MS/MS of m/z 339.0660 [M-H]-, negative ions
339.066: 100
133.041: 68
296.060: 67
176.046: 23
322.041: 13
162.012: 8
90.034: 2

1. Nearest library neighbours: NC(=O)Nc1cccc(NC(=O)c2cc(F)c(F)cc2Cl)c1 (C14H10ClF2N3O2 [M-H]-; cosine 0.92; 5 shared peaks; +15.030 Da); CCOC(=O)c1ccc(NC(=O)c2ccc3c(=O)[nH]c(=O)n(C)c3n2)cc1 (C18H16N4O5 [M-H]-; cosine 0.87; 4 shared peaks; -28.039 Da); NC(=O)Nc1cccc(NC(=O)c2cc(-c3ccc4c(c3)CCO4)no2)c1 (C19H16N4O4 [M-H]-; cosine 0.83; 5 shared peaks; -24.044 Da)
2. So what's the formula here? C17H13ClN4O2
3. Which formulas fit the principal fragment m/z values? 296.060 C16H11ClN3O-, 176.046 C8H6N3O2-, 133.041 C7H5N2O-
4. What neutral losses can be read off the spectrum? CHNO (isocyanic acid) to 296.060
5. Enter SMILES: NC(=O)Nc1cccc(NC(=O)c2cc(Cl)cc3cccnc23)c1
6. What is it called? N-[3-(carbamoylamino)phenyl]-6-chloroquinoline-8-carboxamide
7. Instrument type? Bruker timsTOF Pro 2
8. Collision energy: stepped 20/40/60 eV
9. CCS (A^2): 184.2
